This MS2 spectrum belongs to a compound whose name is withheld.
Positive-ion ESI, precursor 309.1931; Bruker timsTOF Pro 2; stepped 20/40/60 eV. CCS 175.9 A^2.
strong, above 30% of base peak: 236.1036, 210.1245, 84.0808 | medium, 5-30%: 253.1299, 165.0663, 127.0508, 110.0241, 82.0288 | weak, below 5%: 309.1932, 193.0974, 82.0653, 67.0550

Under [M+H]+, neutral M equals 309.1931 - 1.0073 = 308.1858 Da.
Candidate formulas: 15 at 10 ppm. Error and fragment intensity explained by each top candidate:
C15H24N4O3 +3.2 ppm, 99%
C13H26F2N4S +3.9 ppm, 45%
C10H25ClN8O +6.0 ppm, 90%
C9H25N8O2P +6.5 ppm, 93%
The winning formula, C15H24N4O3, shows a +3.2 ppm deviation and RDBE 6.
Major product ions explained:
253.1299 C11H17N4O3+, loss of butene (C4H8)
236.1036 C11H14N3O3+, loss of C4H11N
210.1245 C10H16N3O2+, loss of C5H9NO
193.0974 C10H13N2O2+, loss of C5H12N2O
165.0663 C8H9N2O2+, loss of C7H16N2O
127.0508 C5H7N2O2+, loss of C10H18N2O
110.0241 C5H4NO2+, loss of C10H21N3O
84.0808 C5H10N+, loss of C10H15N3O3; tetrahydropyridinium (piperidine type)
82.0288 C4H4NO+, loss of C11H21N3O2
It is N-tert-butyl-4-(3-methyl-1,2-oxazole-5-amido)piperidine-1-carboxamide, C15H24N4O3; SMILES string C1CC(NC(=O)c2cc(C)no2)CCN1C(=O)NC(C)(C)C.
